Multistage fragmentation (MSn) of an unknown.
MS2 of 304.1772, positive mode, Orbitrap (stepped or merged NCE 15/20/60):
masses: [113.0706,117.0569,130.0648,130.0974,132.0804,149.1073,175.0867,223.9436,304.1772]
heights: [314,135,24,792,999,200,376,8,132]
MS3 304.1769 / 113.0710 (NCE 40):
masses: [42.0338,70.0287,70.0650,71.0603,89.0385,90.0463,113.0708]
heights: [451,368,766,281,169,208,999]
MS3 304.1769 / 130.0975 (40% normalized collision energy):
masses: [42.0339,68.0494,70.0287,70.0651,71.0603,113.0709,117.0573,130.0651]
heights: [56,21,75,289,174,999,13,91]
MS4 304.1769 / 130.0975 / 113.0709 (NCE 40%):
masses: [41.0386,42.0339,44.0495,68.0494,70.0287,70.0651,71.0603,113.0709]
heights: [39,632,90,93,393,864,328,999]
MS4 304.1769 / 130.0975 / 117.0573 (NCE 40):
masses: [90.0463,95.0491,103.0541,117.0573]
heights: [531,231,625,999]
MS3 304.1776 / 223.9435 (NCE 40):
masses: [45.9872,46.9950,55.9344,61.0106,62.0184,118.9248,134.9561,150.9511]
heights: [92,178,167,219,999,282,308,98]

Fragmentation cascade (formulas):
C15H22N5O2+, minus C10H13N3O gives C5H9N2O+
C15H22N5O2+, minus C10H10N2O gives C5H12N3O+, minus H3N gives C5H9N2O+
{"adduct": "[M+H]+", "formula": "C15H21N5O2", "smiles": "O=C(NCCN1CCNC1=O)NC1CCCc2cccnc21"}
